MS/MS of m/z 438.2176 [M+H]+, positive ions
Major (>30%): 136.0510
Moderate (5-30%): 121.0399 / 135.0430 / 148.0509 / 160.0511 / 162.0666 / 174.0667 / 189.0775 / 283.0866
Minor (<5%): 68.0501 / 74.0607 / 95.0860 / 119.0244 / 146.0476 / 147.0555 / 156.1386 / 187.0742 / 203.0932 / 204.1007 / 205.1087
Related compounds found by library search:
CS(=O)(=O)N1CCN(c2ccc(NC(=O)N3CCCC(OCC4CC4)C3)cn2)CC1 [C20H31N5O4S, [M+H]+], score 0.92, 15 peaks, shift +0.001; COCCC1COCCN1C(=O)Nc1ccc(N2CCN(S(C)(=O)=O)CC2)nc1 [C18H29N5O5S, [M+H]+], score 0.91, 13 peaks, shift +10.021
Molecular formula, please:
C20H31N5O4S
Major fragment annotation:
189.0775 C9H9N4O+, 174.0667 C9H8N3O+, 162.0666 C8H8N3O+, 160.0511 C8H6N3O+, 148.0509 C7H6N3O+, 136.0510 C6H6N3O+, 135.0430 C8H7O2+, 121.0399 C6H5N2O+
Connectivity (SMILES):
CS(=O)(=O)N1CCN(c2ccc(NC(=O)N3CCOCC(C4CCC4)C3)cn2)CC1
Instrument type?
Bruker timsTOF Pro 2
CE:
60 eV
Collision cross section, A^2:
211.3
